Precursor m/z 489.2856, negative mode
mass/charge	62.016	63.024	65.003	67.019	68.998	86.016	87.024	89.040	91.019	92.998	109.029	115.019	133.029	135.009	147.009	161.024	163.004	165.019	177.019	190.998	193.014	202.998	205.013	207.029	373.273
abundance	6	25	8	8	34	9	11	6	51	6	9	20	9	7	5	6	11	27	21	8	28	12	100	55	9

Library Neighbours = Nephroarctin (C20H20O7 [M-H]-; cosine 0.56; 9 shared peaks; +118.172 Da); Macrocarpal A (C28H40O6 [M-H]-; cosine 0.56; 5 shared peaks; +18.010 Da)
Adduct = [M-H]-
Formula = C28H42O7
Precursor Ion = C28H41O7-
Rdbe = 8
Name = Macrocarpal J
Smiles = CC(C)CC(c1c(O)c(C=O)c(O)c(C=O)c1O)C1CCC(C)(O)C2CC(C(C)(C)O)CCC12C
Instrument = Orbitrap ID-X, MSn scans merged into one pseudo-MS2
Collision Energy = merged NCE 20/40/60
